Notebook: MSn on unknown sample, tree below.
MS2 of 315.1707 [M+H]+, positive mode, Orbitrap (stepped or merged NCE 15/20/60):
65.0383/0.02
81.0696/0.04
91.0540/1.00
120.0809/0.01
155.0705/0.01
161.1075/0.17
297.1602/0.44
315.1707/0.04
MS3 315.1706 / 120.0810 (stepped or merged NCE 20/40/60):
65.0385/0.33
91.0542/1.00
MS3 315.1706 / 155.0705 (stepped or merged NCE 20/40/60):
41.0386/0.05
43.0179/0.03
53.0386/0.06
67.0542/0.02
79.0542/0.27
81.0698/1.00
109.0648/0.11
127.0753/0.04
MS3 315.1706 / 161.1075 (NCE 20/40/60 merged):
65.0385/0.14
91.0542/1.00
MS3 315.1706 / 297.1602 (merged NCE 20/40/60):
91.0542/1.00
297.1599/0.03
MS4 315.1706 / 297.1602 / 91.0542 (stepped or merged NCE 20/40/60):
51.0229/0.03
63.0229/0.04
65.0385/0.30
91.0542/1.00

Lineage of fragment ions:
C18H23N2O3+, minus C10H13NO3 gives C8H10N+
C18H23N2O3+, minus C10H12N2 gives C8H11O3+
C18H23N2O3+, minus C8H10O3 gives C10H13N2+
C18H23N2O3+, minus H2O gives C18H21N2O2+, minus C11H14N2O2 gives C7H7+
1. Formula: C18H22N2O3
2. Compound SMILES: N#CCCN(Cc1ccccc1)C(=O)C1CCCCC1C(=O)O
